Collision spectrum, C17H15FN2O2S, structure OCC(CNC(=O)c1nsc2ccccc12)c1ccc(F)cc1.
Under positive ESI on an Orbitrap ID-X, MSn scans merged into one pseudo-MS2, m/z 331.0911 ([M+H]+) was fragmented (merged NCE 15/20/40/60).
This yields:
109.045 <63>
115.054 <40>
134.006 <27>
135.060 <100>
152.016 <71>
180.011 <59>
191.027 <24>
313.080 <72>
